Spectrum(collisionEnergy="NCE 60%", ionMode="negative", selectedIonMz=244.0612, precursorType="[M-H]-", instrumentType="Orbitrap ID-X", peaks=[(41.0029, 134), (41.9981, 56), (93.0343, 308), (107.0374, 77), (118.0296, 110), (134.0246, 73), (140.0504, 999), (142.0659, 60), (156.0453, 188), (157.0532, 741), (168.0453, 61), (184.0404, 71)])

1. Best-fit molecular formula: C13H11NO4
2. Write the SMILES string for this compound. COc1ccccc1-n1cc(C(=O)O)ccc1=O
